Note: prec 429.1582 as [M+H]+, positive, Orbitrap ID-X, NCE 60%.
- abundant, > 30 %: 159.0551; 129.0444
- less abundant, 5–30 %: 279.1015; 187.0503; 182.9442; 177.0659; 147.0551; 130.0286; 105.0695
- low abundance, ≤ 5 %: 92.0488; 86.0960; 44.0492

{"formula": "C21H24N4O4S", "groups": "amide; sulfonamide; benzene ring; pyrimidine", "smiles": "CCCCN(C)S(=O)(=O)c1ccc(NC(=O)Cn2cnc3ccccc3c2=O)cc1"}
